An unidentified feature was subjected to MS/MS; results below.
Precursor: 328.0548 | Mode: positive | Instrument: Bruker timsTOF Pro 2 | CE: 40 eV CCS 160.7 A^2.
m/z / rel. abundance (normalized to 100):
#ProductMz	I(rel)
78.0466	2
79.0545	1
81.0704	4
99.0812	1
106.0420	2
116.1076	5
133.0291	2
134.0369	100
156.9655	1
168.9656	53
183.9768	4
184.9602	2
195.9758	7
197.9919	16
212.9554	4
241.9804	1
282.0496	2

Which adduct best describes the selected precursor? [M+H]+
Precursor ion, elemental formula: C14H19BrNO3+
If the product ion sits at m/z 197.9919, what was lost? C6H10O3
What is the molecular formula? C14H18BrNO3
SMILES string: C(=O)(O)C(NCC1CCCOC1)c1ccccc1Br
